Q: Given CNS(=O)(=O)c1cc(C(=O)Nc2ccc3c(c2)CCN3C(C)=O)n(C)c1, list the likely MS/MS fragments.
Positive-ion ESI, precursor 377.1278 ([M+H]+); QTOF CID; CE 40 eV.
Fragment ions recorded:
240.1139 (100) / 282.1243 (68) / 108.0447 (51) / 107.0370 (47) / 201.0331 (33)
133.0764 (31) / 82.0654 (31) / 144.0118 (26) / 239.1056 (21) / 197.0945 (17)
213.1025 (15) / 212.1180 (15)
Ion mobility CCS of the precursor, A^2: 181.5
